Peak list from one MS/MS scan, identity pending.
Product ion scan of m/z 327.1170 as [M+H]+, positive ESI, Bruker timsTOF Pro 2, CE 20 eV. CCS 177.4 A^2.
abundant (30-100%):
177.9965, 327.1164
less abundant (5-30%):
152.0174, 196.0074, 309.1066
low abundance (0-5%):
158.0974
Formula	C18H18N2O2S
Smiles	CCc1cccc(CC)c1NC(=O)c1csc(-c2ccoc2)n1
